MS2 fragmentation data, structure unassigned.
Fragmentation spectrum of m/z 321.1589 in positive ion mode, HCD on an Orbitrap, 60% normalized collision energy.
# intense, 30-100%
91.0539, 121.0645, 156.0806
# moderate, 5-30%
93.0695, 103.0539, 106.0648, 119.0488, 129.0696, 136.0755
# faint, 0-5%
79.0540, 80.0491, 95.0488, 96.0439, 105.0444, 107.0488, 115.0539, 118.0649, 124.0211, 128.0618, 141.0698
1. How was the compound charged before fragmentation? [M+H]+
2. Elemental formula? C20H20N2O2
3. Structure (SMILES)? O=C(NCCc1ccc(O)cc1)C(c1ccccc1)n1cccc1
